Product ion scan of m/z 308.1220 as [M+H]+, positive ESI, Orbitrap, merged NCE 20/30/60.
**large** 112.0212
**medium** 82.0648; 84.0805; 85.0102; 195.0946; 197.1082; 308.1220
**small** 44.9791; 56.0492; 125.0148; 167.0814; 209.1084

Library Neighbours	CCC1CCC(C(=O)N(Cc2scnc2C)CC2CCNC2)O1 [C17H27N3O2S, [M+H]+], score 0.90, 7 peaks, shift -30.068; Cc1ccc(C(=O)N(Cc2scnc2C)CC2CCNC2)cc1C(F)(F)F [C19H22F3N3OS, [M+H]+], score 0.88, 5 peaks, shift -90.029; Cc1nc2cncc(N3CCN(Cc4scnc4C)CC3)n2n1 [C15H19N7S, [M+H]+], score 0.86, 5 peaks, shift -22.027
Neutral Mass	307.1155
Candidate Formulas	C13H20F2NO3P (-0.5 ppm), C15H18FN3OS (-2.4 ppm), C7H17ClF3N7O (+3.9 ppm); 20 CHNOPSFCl formulas within 5 ppm
Formula	C15H18FN3OS
Fragments	197.1082 C10H14FN2O+, 112.0212 C5H6NS+, 84.0805 C5H10N+
Rdbe	8
Groups	tertiary amine; pyridine; pyrrolidine; thiazole; aryl fluoride
Smiles	Cc1ncsc1CN1CCC(COc2ccc(F)cn2)C1
